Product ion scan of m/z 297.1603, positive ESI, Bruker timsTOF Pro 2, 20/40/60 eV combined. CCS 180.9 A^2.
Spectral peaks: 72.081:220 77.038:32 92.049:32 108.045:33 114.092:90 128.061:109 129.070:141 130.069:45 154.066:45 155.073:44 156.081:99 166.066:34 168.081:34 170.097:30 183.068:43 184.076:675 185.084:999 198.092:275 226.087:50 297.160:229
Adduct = [M+H]+
Neutral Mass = 296.1525
Precursor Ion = C18H21N2O2+
Fragments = 198.092 C13H12NO+; 185.084 C12H11NO+; 184.076 C12H10NO+; 156.081 C11H10N+; 72.081 C4H10N+
Formula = C18H20N2O2
Rdbe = 10
Groups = amide, aniline nitrogen, benzene ring, pyrrolidine
Smiles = O=C(COc1ccc(Nc2ccccc2)cc1)N1CCCC1
